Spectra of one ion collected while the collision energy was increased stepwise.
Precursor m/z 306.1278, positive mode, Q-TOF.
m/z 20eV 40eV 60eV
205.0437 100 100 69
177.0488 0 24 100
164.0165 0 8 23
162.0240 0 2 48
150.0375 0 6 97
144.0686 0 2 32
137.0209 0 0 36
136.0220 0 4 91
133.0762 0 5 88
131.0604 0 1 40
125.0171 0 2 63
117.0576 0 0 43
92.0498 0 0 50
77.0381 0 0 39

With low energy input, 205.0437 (C10H9N2OS+) is the prominent product ion; with high energy input, 177.0488 (C9H9N2S+) is.
adduct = [M+H]+
fragments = 205.0437 C10H9N2OS+, 177.0488 C9H9N2S+, 162.0240 C8H6N2S+, 144.0686 C9H8N2+, 133.0762 C8H9N2+, 131.0604 C8H7N2+, 92.0498 C6H6N+, 77.0381 C6H5+
formula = C15H19N3O2S
name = N-cyclopropyl-N-(2-hydroxyethyl)-2,5-dimethyl-1-(1,3-thiazol-2-yl)-1H-pyrrole-3-carboxamide
smiles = Cc1cc(C(=O)N(CCO)C2CC2)c(C)n1-c1nccs1
